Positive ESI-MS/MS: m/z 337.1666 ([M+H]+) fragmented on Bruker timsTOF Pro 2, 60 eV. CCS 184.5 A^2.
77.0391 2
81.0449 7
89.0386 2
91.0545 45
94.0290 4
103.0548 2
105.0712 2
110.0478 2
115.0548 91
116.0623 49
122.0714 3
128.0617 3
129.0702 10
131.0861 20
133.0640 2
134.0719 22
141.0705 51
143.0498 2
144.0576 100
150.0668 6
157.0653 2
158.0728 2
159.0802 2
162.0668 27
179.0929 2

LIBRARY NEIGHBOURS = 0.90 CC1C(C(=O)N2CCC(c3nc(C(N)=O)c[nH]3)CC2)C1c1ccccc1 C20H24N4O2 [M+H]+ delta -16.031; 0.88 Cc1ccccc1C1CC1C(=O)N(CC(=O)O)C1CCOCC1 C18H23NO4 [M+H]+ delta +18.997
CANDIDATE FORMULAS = C12H20N10S (0.0 ppm), C19H20N4O2 (+2.1 ppm), C14H21ClN8 (+4.6 ppm), C14H20F4N4O (+5.9 ppm), C16H26F2O3S (+6.7 ppm); 44 CHNOPSFCl formulas within 10 ppm
FORMULA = C19H20N4O2
PRECURSOR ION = C19H21N4O2+
NAME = N-{2-[5-(furan-2-yl)-4H-1,2,4-triazol-3-yl]ethyl}-2-(2-methylphenyl)cyclopropane-1-carboxamide
SMILES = c1ccc(C)c(C2CC2C(=O)NCCc2nnc(-c3ccco3)[nH]2)c1
